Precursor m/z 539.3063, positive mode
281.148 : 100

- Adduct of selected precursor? [2M+Na]+
- Neutral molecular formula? C12H22N2O4
- Which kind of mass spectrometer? Bruker timsTOF Pro 2
- Collision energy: 20 eV
- Collision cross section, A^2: 223.5
